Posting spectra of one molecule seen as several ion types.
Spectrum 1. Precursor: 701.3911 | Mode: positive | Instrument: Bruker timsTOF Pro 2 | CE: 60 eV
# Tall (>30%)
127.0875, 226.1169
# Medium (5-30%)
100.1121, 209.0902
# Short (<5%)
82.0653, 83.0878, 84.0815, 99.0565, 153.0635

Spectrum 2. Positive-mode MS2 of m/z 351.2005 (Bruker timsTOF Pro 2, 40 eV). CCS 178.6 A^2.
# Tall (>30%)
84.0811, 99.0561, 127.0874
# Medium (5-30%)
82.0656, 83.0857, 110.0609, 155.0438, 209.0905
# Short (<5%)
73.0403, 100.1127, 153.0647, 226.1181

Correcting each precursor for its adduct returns 350.1919 from 701.3911 as [2M+H]+, 350.1932 from 351.2005 as [M+H]+.
So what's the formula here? C15H25F3N4O2. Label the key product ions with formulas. from the [2M+H]+ precursor, 226.1169 C8H15F3N3O+, 127.0875 C6H11N2O+, 100.1121 C6H14N+, 99.0565 C4H7N2O+, 84.0815 C5H10N+. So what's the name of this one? 4-[(cyclohexylcarbamoyl)amino]-N-(2,2,2-trifluoroethyl)piperidine-1-carboxamide. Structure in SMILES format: O=C(NC1CCCCC1)NC1CCN(C(=O)NCC(F)(F)F)CC1.
